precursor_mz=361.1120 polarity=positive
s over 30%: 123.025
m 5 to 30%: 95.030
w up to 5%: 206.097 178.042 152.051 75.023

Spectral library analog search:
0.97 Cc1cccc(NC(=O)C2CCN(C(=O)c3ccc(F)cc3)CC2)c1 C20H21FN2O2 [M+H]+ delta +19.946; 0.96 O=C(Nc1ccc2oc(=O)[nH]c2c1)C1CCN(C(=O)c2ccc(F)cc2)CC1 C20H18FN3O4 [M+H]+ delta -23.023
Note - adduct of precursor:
[M+H]+
Chemical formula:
C19H18ClFN2O2
Which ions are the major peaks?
206.097 C12H13FNO+, 123.025 C7H4FO+, 95.030 C6H4F+
From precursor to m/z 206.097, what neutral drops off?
C7H6ClNO
Sum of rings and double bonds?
11
Structure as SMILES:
O=C(Nc1ccc(Cl)cc1)C1CCN(C(=O)c2ccc(F)cc2)CC1
Instrument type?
Bruker timsTOF Pro 2
Collision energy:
40 eV
Collision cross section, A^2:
188.8
